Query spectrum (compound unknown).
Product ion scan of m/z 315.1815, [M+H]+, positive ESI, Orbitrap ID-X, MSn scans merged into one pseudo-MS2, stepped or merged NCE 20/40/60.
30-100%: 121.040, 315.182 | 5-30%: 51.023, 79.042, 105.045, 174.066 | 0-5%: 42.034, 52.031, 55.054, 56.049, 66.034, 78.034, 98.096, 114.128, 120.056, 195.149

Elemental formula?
C17H22N4O2
Inferred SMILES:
CC1(C)CCN(C(=O)CCc2nc(-c3ccncc3)no2)CC1
